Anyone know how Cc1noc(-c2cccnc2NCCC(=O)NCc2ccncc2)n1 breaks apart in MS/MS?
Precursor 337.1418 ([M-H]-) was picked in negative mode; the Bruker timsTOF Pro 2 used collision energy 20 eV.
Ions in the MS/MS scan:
high: 149.0726 [C8H9N2O-] / 337.1428 [C17H17N6O2-]. mid: 161.0726 [C9H9N2O-] / 175.0626 [C8H7N4O-]. low: 92.0508 [C6H6N-] / 132.0570 [C7H6N3-].
Collision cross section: 186.4
